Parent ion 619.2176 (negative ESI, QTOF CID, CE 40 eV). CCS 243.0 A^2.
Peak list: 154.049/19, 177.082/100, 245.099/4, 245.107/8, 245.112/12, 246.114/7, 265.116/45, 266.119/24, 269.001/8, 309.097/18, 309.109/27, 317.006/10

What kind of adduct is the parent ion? [2M-H]-. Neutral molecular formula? C15H16F2N2O3. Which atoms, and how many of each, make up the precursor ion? C30H31F4N4O6-. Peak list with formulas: 177.082 C10H10FN2-. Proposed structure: O=C(O)C1(C(=O)N2CCN(c3cc(F)ccc3F)CC2)CC1. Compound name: 1-[4-(2,5-difluorophenyl)piperazine-1-carbonyl]cyclopropane-1-carboxylic acid.
